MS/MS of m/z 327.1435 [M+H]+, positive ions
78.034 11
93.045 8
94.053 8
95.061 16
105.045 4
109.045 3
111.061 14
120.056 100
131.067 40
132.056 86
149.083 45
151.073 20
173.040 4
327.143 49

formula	C15H17F3N4O
fragments	132.056 C7H6N3+; 131.067 C7H9F2+; 120.056 C6H6N3+
smiles	O=C(NCc1nnc2ccccn12)C1CCCC(C(F)(F)F)C1
instrument	Bruker timsTOF Pro 2
collision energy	40 eV
ccs	175.4
